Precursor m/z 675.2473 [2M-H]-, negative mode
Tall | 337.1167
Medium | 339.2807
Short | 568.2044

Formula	C19H18N2O4
Rdbe	12
Instrument	Bruker timsTOF Pro 2
Collision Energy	20/40/60 eV combined
Ccs	266.3
